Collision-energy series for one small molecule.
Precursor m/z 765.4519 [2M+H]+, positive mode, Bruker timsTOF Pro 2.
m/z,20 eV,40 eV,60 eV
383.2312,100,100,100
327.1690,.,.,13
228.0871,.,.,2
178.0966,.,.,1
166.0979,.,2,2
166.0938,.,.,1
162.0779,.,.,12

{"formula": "C19H26N8O", "smiles": "CC(C)(C)N1C(=O)CC(CNc2ccc3nnc(C)n3n2)C1c1cnn(C)c1"}
